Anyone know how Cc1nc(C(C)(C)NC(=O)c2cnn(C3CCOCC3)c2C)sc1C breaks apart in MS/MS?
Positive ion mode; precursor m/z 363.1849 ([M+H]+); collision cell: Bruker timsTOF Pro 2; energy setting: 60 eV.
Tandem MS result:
85.0107 <2>
87.0267 <19>
109.0401 <26>
114.0375 <9>
126.0378 <2>
154.0691 <100>
